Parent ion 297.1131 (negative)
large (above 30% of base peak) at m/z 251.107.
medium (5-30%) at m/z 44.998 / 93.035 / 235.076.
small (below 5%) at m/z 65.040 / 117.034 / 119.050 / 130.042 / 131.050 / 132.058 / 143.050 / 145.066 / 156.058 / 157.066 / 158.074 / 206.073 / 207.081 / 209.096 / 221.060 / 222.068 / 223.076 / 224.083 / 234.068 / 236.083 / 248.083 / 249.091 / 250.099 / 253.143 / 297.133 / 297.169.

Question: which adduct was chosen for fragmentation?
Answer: [M+HCOO]-
Question: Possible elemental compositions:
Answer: C17H16O2 (-0.5 ppm), C7H14F2N6O2 (+1.1 ppm), C9H18ClFN4O (-1.7 ppm), C11H22Cl2N2 (-4.4 ppm); 10 CHNOPSFCl formulas within 5 ppm
Question: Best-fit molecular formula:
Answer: C17H16O2
Question: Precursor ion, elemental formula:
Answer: C18H17O4-
Question: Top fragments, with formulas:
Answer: 251.107 C17H15O2-, 157.066 C11H9O-, 93.035 C6H5O-
Question: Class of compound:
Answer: Lignans, neolignans and related compounds
Question: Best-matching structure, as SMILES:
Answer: C(=Cc1ccc(O)cc1)C(C=C)c1ccc(O)cc1
Question: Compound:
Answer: (-)-nyasol
Question: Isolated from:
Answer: Anemarrhena asphodeloides, Hypoxis angustifolia and others
Question: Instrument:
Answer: Orbitrap ID-X, MSn scans merged into one pseudo-MS2
Question: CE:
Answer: stepped or merged NCE 15/20/40/60
